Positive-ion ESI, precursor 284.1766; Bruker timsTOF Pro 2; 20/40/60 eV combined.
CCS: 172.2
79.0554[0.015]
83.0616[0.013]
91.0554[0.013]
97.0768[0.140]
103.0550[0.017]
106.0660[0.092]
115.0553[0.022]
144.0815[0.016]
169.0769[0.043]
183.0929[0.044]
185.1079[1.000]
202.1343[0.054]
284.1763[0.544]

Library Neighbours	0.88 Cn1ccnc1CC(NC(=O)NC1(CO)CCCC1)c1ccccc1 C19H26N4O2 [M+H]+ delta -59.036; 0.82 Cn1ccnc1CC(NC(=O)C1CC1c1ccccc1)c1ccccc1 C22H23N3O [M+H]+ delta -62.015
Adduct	[M+H]+
Formula	C17H21N3O
Smiles	Cn1ccnc1CC(NC(=O)C1CCC1)c1ccccc1
